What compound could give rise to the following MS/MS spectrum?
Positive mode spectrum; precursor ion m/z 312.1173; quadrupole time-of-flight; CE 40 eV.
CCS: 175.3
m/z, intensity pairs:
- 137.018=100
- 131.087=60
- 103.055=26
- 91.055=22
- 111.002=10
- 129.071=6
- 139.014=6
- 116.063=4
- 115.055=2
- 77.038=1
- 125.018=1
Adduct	[M+H]+
Neutral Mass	311.1092
Formula	C17H17N3OS
Groups	amide; benzene ring; imidazole; thiazole
Smiles	O=C(NCc1cn2ccsc2n1)C1(c2ccccc2)CCC1
